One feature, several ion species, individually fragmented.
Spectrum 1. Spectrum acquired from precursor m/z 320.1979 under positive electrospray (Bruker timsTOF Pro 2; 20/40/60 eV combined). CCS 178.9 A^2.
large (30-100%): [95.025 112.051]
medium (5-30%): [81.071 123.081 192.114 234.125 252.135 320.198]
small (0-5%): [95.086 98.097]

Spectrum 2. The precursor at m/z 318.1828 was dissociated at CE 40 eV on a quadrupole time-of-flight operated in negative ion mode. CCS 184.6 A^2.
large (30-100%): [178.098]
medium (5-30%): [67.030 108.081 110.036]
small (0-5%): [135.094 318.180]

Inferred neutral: 319.1906 from 320.1979 as [M+H]+; 319.1901 from 318.1828 as [M-H]-
{"formula": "C17H25N3O3", "fragments": "from the [M+H]+ precursor, 252.135 C12H18N3O3+; 234.125 C12H16N3O2+; 192.114 C10H14N3O+; 112.051 C4H6N3O+; 95.025 C4H3N2O+", "smiles": "O=C(O)CC1(NC(=O)c2ccnn2C2CCCC2)CCCCC1"}
